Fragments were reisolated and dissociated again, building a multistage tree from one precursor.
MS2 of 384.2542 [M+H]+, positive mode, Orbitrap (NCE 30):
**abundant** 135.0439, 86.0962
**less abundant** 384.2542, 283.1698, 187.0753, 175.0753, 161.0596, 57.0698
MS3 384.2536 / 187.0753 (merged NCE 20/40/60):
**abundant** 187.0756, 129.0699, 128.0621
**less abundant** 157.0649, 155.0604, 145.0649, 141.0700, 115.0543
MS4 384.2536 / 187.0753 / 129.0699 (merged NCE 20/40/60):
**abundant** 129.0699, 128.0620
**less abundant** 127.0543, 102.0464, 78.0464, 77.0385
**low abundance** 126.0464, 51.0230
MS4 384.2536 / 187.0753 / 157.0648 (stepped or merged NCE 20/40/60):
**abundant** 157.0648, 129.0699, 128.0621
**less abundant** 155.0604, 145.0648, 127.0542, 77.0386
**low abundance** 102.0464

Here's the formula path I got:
C24H34NO3+, minus C12H23NO gives C12H11O2+, minus C2H2O2 gives C10H9+
C24H34NO3+, minus C12H23NO gives C12H11O2+, minus CH2O gives C11H9O+
1. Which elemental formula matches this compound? C24H33NO3
2. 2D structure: CC(C)CNC(=O)C=CC=CCCCCCCC=Cc1ccc2c(c1)OCO2
3. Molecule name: guineensine
